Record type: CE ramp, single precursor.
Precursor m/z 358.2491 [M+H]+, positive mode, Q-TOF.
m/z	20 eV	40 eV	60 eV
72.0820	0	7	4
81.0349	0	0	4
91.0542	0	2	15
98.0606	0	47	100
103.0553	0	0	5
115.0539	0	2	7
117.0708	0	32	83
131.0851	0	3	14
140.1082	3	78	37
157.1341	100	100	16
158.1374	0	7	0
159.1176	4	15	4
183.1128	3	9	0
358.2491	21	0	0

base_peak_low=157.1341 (C8H17N2O+); base_peak_high=98.0606 (C5H8NO+)
1. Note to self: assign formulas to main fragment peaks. 159.1176 C12H15+, 157.1341 C8H17N2O+, 140.1082 C8H14NO+, 131.0851 C10H11+, 117.0708 C9H9+, 98.0606 C5H8NO+, 91.0542 C7H7+
2. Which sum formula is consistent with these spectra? C21H31N3O2
3. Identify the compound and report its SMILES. C1C(=O)N(CCC)CC1CNC(=O)NCC1CCc2ccccc2CC1
